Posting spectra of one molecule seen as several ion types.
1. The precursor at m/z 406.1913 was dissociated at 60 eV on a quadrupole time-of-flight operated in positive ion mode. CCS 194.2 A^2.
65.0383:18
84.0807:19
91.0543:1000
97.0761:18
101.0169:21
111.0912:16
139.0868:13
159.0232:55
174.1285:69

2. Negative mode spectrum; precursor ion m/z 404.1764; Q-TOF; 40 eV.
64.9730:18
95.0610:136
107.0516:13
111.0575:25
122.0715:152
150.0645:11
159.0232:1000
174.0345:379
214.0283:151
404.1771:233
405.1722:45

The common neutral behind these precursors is 405.1840 from 406.1913 as [M+H]+, 405.1837 from 404.1764 as [M-H]-.
FORMULA: C19H27N5O3S
FRAGMENTS: from the [M-H]- precursor, 214.0283 C7H8N3O3S-, 174.0345 C5H8N3O2S-, 159.0232 C5H7N2O2S-, 95.0610 C5H7N2-
SMILES: Cc1nc(S(=O)(=O)NCC(=O)NC2CCCN(Cc3ccccc3)C2)cn1C
NAME: N-(1-benzylpiperidin-3-yl)-2-(1,2-dimethyl-1H-imidazole-4-sulfonamido)acetamide
